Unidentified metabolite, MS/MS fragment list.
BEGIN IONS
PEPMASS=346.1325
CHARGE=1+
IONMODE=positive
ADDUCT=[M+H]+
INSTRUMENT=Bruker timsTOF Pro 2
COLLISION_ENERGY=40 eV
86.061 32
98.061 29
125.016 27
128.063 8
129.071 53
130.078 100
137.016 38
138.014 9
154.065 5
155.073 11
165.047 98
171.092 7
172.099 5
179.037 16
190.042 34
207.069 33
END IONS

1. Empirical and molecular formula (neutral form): C18H20ClN3O2
2. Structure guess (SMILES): O=C1CCCN1CCc1nc(C2(c3cccc(Cl)c3)CCC2)no1
